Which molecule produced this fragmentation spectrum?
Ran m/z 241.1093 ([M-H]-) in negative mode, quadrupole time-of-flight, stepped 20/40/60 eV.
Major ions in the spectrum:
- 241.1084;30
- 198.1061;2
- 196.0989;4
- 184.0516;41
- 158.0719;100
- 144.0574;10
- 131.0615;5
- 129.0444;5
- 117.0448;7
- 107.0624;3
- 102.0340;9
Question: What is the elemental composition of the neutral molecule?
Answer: C13H14N4O
Question: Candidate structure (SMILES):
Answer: c12ccccc1ncc(NCC(=O)NC1CC1)n2
